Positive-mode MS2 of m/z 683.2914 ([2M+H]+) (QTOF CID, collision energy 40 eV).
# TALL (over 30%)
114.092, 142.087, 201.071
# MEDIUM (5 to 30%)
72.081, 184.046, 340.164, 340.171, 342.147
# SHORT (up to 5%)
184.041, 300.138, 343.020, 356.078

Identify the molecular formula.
C15H23N3O4S
What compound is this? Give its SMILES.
C(C)(=O)NC(C(=O)NCc1cccc(S(=O)(=O)NC)c1)C(C)C
